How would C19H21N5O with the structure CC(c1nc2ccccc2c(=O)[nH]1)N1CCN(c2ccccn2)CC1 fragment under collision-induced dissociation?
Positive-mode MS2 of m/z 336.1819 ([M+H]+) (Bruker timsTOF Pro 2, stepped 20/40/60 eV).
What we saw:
INTENSE [30-100%] at m/z 190.1347 147.0922 121.0764.
MODERATE [5-30%] at m/z 336.1824 78.0339.
FAINT [0-5%] at m/z 132.0690 119.0609.
CCS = 181.0
